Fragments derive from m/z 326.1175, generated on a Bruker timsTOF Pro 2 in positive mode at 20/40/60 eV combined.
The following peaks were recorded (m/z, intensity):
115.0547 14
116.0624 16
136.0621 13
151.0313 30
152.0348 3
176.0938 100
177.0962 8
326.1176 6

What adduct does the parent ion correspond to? [M+H]+
What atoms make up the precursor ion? C17H17ClN5+
For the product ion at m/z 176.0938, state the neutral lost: C9H7Cl
Peaks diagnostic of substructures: 136.0621 = protonated adenine
Q: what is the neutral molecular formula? C17H16ClN5
Equivalents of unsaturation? 12
Can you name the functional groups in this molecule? aniline nitrogen; benzene ring; imidazole; pyrimidine; aryl chloride
Any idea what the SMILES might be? Clc1ccc2c(c1)CCC2Nc1ncnc2c1ncn2C1CC1
